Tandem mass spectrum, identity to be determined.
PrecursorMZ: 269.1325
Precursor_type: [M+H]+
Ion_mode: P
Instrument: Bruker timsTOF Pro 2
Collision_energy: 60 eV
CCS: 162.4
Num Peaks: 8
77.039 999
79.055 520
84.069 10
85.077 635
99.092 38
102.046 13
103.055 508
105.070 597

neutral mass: 268.1245
fragments: 105.070 C8H9+; 103.055 C8H7+; 85.077 C4H9N2+; 79.055 C6H7+; 77.039 C6H5+
diagnostic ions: 77.039 = phenyl
formula: C13H20N2O2S
smiles: CC1CNCCN1S(=O)(=O)CCc1ccccc1
